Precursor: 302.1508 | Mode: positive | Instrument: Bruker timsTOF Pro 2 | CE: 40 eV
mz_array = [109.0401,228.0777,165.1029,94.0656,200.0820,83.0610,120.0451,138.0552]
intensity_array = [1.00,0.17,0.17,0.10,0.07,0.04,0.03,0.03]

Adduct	[M+H]+
Formula	C16H19N3O3
Fragments	228.0777 C12H10N3O2+, 165.1029 C9H13N2O+, 109.0401 C5H5N2O+
Smiles	c1(NC(=O)c2cnn(CC(C)C)c2C)cccc(C(=O)O)c1
